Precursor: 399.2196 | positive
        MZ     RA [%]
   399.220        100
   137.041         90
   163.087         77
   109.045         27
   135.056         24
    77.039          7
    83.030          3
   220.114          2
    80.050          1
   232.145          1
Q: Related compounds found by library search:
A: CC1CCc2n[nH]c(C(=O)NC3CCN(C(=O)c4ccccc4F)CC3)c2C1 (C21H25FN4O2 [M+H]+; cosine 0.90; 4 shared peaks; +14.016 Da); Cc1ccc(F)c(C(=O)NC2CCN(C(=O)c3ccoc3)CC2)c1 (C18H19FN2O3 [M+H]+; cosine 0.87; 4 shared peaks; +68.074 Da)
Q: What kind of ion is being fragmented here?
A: [M+H]+
Q: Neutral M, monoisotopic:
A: 398.2118
Q: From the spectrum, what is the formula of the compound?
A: C22H27FN4O2
Q: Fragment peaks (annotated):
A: 137.041 C8H6FO+, 135.056 C7H7N2O+, 109.045 C7H6F+
Q: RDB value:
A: 11
Q: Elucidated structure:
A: CCn1nc(C(=O)N2CCC(N(C)C(=O)c3ccc(F)cc3C)C2)cc1C1CC1
Q: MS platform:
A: Bruker timsTOF Pro 2
Q: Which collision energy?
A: 20/40/60 eV combined
Q: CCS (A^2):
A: 200.7
